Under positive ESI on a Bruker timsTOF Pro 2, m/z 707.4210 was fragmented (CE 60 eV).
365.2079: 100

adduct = [2M+Na]+
formula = C18H26N6O
